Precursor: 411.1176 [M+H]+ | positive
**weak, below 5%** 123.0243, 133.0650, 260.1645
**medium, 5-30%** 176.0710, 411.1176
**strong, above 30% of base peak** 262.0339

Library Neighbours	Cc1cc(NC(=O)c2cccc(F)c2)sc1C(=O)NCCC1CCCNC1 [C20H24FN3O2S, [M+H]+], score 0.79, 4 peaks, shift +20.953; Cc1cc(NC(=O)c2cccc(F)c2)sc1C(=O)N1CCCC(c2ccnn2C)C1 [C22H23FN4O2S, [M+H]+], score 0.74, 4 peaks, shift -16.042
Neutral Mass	410.1100
Candidate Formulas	C22H19FN2O3S (+0.7 ppm), C17H26Cl2FN2O2P (+2.5 ppm), C15H23ClF4O6 (-3.9 ppm), C16H28Cl2N4S2 (-7.1 ppm); 226 CHNOPSFCl formulas within 10 ppm
Formula	C22H19FN2O3S
Fragments	262.0339 C13H9FNO2S+, 176.0710 C10H10NO2+
Groups	amide, benzene ring, thiophene, aryl fluoride
Smiles	Cc1cc(NC(=O)c2cccc(F)c2)sc1C(=O)N1CCOc2ccccc2C1
Instrument	Bruker timsTOF Pro 2
Collision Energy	20 eV
Ccs	200.6
